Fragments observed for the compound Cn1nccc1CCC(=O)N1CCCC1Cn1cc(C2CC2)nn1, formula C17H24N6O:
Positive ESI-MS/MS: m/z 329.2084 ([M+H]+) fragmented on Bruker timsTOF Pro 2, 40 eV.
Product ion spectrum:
84.082; 15 (C5H10N+) | 95.061; 37 (C5H7N2+) | 125.084; 4 | 138.092; 6 (C8H12NO+) | 220.145; 100 (C12H18N3O+)
CCS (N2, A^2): 170.0
